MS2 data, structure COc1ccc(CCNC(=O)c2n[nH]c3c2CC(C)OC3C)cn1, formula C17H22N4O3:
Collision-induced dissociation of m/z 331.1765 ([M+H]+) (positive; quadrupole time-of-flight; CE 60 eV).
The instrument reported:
67.019 5
77.040 13
80.051 8
93.059 8
104.050 7
108.045 19
121.053 9
123.068 5
135.056 100
136.077 17
153.103 7
179.083 12
